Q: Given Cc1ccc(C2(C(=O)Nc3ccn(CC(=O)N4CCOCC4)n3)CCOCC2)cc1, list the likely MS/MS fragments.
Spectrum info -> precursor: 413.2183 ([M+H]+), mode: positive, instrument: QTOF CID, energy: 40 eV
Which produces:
83.0493(8) <C5H7O+> | 91.0545(5) <C7H7+> | 96.0558(11) <C4H6N3+> | 100.0757(2) <C5H10NO+> | 105.0701(80) <C8H9+> | 115.0544(3) <C9H7+> | 117.0704(37) <C9H9+> | 119.0493(2) | 119.0860(63) <C9H11+> | 129.0701(3) <C10H9+> | 130.0776(3) <C10H10+> | 131.0859(53) <C10H11+> | 133.1011(2) <C10H13+> | 142.0782(10) <C11H10+> | 145.1018(84) <C11H13+> | 147.0808(27) <C10H11O+> | 147.1172(10) <C11H15+> | 157.1015(46) <C12H13+> | 175.1122(100) <C12H15O+> | 211.1198(42) <C9H15N4O2+>
CCS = 210.6
